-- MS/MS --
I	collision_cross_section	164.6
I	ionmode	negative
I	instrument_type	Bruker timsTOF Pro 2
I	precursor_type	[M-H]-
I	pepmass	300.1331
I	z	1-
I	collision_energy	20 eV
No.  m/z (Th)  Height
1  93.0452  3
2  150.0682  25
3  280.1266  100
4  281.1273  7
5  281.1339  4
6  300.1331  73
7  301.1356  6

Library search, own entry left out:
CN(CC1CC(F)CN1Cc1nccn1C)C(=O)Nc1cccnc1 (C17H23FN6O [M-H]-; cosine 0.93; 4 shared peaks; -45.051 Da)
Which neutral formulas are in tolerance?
C14H18F3N3O (+0.6 ppm), C14H24ClN3S (+8.1 ppm), C9H19N9OS (-9.8 ppm); 28 CHNOPSFCl formulas within 10 ppm
Deduce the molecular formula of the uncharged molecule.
C14H18F3N3O
Write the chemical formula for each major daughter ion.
280.1266 C14H16F2N3O-; 150.0682 C7H8N3O-
Which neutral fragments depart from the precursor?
FH (hydrogen fluoride) to 280.1266
What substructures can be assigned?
amide, pyridine, trifluoromethyl
Enter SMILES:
CNC(=O)c1cccnc1NC1CCCC(C(F)(F)F)C1
